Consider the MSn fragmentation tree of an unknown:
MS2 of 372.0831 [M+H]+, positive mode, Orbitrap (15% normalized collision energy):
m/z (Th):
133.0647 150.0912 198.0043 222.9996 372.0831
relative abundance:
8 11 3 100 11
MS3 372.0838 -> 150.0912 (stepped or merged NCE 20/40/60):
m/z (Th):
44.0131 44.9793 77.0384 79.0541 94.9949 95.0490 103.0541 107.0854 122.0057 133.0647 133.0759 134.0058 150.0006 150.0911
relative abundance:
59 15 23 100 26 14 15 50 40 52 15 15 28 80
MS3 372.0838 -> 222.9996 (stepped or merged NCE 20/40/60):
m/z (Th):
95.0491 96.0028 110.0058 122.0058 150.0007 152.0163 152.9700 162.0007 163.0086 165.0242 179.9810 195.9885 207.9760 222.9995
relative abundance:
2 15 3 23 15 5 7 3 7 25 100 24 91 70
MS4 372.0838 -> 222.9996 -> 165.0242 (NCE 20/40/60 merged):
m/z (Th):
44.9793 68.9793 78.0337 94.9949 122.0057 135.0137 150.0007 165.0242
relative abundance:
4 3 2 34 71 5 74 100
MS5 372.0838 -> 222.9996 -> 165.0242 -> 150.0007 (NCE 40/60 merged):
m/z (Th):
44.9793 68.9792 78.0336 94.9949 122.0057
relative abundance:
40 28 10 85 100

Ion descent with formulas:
C18H18N3O2S2+ -(C9H6N2OS2)-> C9H12NO+
C18H18N3O2S2+ -(C9H11NO)-> C9H7N2OS2+ -(CNS)-> C8H7NOS+ -(CH3)-> C7H4NOS+
Question: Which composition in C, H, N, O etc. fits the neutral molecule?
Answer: C18H17N3O2S2
Question: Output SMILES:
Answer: CCc1ccc(C(=O)NC(=S)Nc2nc3ccc(OC)cc3s2)cc1
